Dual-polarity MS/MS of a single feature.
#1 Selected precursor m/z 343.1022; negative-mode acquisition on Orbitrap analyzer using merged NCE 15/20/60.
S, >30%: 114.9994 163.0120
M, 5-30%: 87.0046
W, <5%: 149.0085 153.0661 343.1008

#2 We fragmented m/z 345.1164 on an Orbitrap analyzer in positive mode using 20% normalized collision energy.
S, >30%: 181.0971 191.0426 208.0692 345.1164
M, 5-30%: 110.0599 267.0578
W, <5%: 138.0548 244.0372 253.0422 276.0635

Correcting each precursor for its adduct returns 344.1095 from 343.1022 as [M-H]-; 344.1091 from 345.1164 as [M+H]+.
Determine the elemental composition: C14H15F3N4O3. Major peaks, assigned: from the [M-H]- precursor, 163.0120 C5H2F3N2O-. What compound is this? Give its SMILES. Cc1noc(C)c1CC(=O)NCCn1nc(C(F)(F)F)ccc1=O.
